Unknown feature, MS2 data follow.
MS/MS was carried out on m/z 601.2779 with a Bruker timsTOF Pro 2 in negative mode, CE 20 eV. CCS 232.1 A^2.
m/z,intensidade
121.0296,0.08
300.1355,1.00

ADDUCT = [2M-H]-
NEUTRAL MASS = 301.1426
FORMULA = C16H19N3O3
SMILES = N1(C(=O)c2cnn(C(C)C)c2)CCOc2cc(O)ccc2C1
